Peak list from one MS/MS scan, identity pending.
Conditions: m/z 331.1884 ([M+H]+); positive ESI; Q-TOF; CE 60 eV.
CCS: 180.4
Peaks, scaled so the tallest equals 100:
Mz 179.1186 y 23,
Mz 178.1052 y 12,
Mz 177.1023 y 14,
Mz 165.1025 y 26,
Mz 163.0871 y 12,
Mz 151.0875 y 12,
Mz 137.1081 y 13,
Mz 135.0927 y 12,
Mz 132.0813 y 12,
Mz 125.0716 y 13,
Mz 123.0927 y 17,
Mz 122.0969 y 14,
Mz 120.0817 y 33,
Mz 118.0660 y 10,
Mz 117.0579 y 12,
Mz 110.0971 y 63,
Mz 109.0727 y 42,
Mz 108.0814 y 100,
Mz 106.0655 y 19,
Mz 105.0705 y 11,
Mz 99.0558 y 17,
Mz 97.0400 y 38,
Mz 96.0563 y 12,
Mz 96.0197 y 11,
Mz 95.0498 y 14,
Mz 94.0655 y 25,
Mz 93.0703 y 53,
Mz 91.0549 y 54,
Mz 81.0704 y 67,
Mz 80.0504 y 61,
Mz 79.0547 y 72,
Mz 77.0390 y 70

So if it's [M+H]+, the molecule itself is 331.1884 - 1.0073 = 330.1811 Da.
37 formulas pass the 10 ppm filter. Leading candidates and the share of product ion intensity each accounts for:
C13H23FN6O3 -1.3 ppm, 100%
C16H22N6O2 +2.1 ppm, 99%
C14H27N4O3P -2.9 ppm, 99%
Equal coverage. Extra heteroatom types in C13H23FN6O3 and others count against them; C16H22N6O2 stands (+2.1 ppm, RDBE 9).
Which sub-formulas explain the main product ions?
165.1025 C9H13N2O+, loss of C7H10N4O
120.0817 C8H10N+, loss of C8H13N5O2
110.0971 C7H12N+, loss of C9H11N5O2
108.0814 C7H10N+, loss of C9H13N5O2
97.0400 C4H5N2O+, loss of C12H18N4O
93.0703 C7H9+, loss of C9H14N6O2
91.0549 C7H7+, loss of C9H16N6O2
81.0704 C6H9+, loss of C10H14N6O2
79.0547 C6H7+, loss of C10H16N6O2
Candidate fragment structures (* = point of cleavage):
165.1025 *C1CCCC1(*)c1nnc(CC)o1
110.0971 *N1CC2CCCC2(*)C1
108.0814 *N1CC2CCCC2(*)C1
97.0400 *c1nnc(CC)o1
Answer: C16H22N6O2, C1C2CCCC2(c2nnc(CC)o2)CN1C(=O)c1cnnn1CC
